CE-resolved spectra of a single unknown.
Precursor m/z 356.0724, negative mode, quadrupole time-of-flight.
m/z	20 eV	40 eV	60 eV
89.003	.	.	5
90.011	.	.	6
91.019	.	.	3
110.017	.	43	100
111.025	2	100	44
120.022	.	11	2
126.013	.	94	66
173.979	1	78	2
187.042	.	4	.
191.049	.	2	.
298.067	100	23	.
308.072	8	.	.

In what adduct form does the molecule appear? [M-H]-. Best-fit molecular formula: C14H16FN3O5S. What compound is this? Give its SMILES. OC(=O)COc1ccc(S(=O)(=O)Nc2ccn(C(C)C)n2)cc1F. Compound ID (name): 2-(2-fluoro-4-{[1-(propan-2-yl)-1H-pyrazol-3-yl]sulfamoyl}phenoxy)acetic acid.
